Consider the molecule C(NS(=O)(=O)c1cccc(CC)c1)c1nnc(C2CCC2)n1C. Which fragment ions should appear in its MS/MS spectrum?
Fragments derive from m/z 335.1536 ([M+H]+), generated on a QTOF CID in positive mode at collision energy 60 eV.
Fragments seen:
68.049,20%
96.056,17% "C4H6N3+"
105.071,26% "C8H9+"
110.072,100% "C5H8N3+"
120.056,18% "C6H6N3+"
122.072,53% "C6H8N3+"
123.067,83% "C5H7N4+"
137.083,76% "C6H9N4+"
Ion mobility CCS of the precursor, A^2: 182.3
